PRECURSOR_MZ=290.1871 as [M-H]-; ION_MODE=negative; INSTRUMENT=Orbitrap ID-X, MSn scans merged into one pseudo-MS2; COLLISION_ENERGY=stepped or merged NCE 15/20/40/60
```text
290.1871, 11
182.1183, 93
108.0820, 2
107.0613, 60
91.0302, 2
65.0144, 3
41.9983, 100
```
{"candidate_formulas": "C16H25N3O2 (-1.0 ppm), C11H26ClN7 (+1.9 ppm), C9H25N9S (-3.4 ppm), C9H22FN9O (+4.3 ppm), C13H26FN3O3 (-5.0 ppm)", "formula": "C16H25N3O2", "smiles": "Cc1cnccc1NC(=O)NC(C)(CO)C1CCCCC1"}
